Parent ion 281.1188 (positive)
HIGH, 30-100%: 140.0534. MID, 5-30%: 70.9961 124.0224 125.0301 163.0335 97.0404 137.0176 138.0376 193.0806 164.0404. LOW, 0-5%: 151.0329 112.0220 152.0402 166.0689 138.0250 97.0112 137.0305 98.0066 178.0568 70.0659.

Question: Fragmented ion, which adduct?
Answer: [M+H]+
Question: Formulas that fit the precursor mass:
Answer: C11H16N6OS (+3.2 ppm), C16H13FN4 (-3.2 ppm), C15H20O3S (-6.4 ppm), C6H16F4N6S (+7.8 ppm), C5H16ClF3N8 (-8.3 ppm); 26 CHNOPSFCl formulas within 10 ppm
Question: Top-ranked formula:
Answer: C11H16N6OS
Question: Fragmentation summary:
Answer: 140.0534 C7H10NS+; 138.0376 C7H8NS+; 125.0301 C6H7NS+; 124.0224 C6H6NS+
Question: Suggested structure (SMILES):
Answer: CCCc1nc(Cn2cc(CNC(N)=O)nn2)cs1
Question: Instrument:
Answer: Bruker timsTOF Pro 2
Question: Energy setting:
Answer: 40 eV
Question: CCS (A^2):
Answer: 167.3
